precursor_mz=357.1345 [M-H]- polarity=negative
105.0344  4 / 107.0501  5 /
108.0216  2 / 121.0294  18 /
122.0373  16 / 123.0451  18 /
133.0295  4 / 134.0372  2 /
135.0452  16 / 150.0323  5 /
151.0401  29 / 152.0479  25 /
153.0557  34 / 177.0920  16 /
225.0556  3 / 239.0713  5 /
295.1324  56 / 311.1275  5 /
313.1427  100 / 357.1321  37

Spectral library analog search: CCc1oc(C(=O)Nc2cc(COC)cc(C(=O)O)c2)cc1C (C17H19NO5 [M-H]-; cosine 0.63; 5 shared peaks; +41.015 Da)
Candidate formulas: C16H18F4N4O (+0.3 ppm), C20H22O6 (+0.4 ppm), C16H19ClN8 (-1.0 ppm), C19H17F3N4 (+3.5 ppm); 41 CHNOPSFCl formulas within 5 ppm
Composition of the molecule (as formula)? C20H22O6
Top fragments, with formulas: 295.1324 C19H19O3-, 153.0557 C8H9O3-, 152.0479 C8H8O3-, 151.0401 C8H7O3-, 121.0294 C7H5O2-
Record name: 2-Hydroxy-6-[2-hydroxy-6-(hydroxymethyl)-4-methyl-phenoxy]-3-(3-methylbut-2-enyl)benzoic acid
Structure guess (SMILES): CC(C)=CCc1ccc(Oc2c(O)cc(C)cc2CO)c(C(=O)O)c1O
Instrument: Orbitrap ID-X
CE: NCE 20/30/60 merged
